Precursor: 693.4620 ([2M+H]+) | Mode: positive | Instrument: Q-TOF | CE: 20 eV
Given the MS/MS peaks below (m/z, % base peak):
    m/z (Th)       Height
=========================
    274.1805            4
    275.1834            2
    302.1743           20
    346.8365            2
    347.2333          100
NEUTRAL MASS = 346.2256
FORMULA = C20H30N2O3
RDBE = 7
GROUPS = amide; benzene ring
NAME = N-ethyl-1-{3-[4-(propan-2-yl)phenoxy]propanamido}cyclopentane-1-carboxamide
SMILES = CCNC(=O)C1(NC(=O)CCOc2ccc(C(C)C)cc2)CCCC1
